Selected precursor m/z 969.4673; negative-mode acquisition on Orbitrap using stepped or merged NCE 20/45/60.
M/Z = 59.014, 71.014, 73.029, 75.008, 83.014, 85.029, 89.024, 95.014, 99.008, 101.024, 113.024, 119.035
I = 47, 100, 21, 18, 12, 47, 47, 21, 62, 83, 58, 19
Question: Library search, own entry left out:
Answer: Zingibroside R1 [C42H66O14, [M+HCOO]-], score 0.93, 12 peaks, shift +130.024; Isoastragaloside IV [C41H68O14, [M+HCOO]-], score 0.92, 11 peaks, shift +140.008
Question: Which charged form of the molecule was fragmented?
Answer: [M-H]-
Question: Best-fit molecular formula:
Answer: C48H74O20
Question: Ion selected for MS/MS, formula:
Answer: C48H73O20-
Question: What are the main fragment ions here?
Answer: 113.024 C5H5O3-, 101.024 C4H5O3-, 99.008 C4H3O3-, 71.014 C3H3O2-, 59.014 C2H3O2-
Question: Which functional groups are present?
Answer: carboxylic acid; alcohol; glycoside
Question: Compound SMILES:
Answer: CC1(C)CC2C3=CCC4C5(C)CCC(OC6OC(C(=O)O)C(O)C(O)C6OC6OC(CO)C(O)C(O)C6O)C(C)(C)C5CCC4(C)C3(C)C=CC2(C(=O)O)CC1OC1OC(CO)C(O)C(O)C1O
